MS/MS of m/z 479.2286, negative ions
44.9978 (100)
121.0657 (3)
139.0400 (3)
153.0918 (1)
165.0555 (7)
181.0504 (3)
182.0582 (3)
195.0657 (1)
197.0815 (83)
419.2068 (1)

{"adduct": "[M+HCOO]-", "candidate_formulas": "C24H34O7 (-0.1 ppm), C15H36FN4O7P (-0.4 ppm), C25H38O2S2 (-2.1 ppm), C21H35FO8 (-2.8 ppm); 53 CHNOPSFCl formulas within 5 ppm", "formula": "C24H34O7", "class": "Fatty alcohols", "np_class": "Polyketides > Linear polyketides > Open-chain polyketides", "smiles": "COc1c(C)c(C(C)(O)C(O)C(C)=CC(C)=CC2(C)OC(C)C3(C)OC23)oc(=O)c1C", "name": "Verrucosidinol", "reported_from": "Penicillium aurantiogriseum", "instrument": "Orbitrap ID-X", "collision_energy": "20% (normalized)"}
